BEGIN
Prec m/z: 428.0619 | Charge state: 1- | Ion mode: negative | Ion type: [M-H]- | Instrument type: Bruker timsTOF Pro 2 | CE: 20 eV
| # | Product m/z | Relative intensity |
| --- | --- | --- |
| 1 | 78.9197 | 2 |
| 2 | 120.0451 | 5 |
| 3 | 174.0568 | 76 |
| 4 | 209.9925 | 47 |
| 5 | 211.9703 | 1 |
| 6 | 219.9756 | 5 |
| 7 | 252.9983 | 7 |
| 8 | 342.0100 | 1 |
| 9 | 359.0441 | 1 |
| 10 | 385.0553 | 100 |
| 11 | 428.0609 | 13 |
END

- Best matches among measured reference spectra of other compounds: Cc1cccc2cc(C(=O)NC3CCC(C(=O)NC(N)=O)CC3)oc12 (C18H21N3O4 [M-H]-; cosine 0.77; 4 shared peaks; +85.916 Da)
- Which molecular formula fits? C20H20BrN3O3
- What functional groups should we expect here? amide, lactam, benzene ring, piperazine, aryl bromide
- Propose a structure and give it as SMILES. N1(C(=O)C(C)NC(=O)c2ccccc2)CCNC(=O)C1c1ccc(Br)cc1
